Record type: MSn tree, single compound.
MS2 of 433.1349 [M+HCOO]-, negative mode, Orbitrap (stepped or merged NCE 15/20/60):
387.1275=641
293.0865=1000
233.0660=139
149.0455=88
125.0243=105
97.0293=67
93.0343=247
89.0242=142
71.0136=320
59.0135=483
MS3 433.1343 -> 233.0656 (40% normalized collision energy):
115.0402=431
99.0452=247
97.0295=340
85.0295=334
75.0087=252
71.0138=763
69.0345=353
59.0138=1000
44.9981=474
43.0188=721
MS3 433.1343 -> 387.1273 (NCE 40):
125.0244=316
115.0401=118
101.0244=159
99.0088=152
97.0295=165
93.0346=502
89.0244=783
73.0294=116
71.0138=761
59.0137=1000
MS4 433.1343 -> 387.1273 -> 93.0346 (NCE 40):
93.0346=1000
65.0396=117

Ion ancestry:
C18H25O12- -(C9H12O5)-> C9H13O7-
C18H25O12- -(CH2O2)-> C17H23O10- -(C11H18O9)-> C6H5O-
1. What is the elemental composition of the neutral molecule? C17H24O10
2. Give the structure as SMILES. OCC1(O)COC(OCC2OC(Oc3ccccc3)C(O)C(O)C2O)C1O
